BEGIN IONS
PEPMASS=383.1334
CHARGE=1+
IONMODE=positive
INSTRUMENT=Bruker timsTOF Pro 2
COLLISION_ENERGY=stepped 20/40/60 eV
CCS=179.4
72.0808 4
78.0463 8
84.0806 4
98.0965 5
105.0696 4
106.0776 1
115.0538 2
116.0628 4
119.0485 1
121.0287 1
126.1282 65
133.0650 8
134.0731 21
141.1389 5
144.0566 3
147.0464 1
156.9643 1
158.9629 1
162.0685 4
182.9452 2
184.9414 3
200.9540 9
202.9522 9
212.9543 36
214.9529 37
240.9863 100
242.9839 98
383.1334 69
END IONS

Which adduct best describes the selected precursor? [M+H]+
Monoisotopic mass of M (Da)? 382.1256
Note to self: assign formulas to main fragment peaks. 240.9863 C10H10BrO2+; 212.9543 C8H6BrO2+; 200.9540 C7H6BrO2+; 134.0731 C9H10O+; 126.1282 C8H16N+
Any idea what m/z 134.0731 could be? C9H10O+
Neutral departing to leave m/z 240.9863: C8H18N2
Deduce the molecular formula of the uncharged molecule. C18H27BrN2O2
Total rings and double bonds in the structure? 6
Does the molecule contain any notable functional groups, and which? secondary amine, tertiary amine, benzene ring, piperidine, aryl bromide
Structure, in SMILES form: O1CCCOc2cc(CNC3CCN(CCC)CC3)cc(Br)c21
